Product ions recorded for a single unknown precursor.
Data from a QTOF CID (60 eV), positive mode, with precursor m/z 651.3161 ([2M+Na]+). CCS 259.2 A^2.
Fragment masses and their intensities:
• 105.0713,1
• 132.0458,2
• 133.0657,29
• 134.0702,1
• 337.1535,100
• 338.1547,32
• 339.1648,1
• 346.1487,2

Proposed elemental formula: C18H22N2O3. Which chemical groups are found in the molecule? amide; benzene ring; pyridine; morpholine. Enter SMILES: CC(C)OCC1CN(C(=O)c2ccc3ccccc3n2)CCO1. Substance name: 2-{2-[(propan-2-yloxy)methyl]morpholine-4-carbonyl}quinoline.
